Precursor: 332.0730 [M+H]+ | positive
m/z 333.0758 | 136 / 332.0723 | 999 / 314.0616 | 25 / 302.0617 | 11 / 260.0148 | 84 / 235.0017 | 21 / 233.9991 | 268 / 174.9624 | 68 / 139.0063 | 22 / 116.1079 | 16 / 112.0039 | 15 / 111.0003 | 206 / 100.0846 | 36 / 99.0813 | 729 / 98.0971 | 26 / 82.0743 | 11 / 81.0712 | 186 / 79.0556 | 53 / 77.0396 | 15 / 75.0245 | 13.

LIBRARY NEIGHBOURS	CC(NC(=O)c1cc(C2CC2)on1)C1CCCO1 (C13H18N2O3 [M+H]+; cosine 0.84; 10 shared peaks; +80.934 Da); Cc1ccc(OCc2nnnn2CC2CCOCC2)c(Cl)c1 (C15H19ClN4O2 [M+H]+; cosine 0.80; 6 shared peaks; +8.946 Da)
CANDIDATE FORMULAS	C10H19FNO6PS (+0.8 ppm), C14H18ClNO4S (+3.7 ppm), C10H8F3N7O3 (+5.0 ppm), C14H15F2NO4S (-9.9 ppm); 78 CHNOPSFCl formulas within 10 ppm
FORMULA	C14H18ClNO4S
FRAGMENTS	260.0148 C10H11ClNO3S+; 233.9991 C8H9ClNO3S+; 111.0003 C6H4Cl+; 99.0813 C6H11O+; 81.0712 C6H9+
SMILES	CC(NC(=O)CS(=O)(=O)c1ccc(Cl)cc1)C1CCCO1
INSTRUMENT	Bruker timsTOF Pro 2
COLLISION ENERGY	stepped 20/40/60 eV
CCS	172.8
